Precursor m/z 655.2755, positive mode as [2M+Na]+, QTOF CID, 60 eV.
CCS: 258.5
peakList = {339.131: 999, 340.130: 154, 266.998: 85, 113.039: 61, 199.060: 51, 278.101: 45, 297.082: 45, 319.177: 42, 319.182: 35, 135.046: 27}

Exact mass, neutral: 316.1423. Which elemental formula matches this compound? C17H20N2O4. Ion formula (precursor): C34H40N4NaO8+. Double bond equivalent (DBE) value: 9. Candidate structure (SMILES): CCN(Cc1cccc2c1OCO2)C(=O)c1cc(C(C)C)no1.
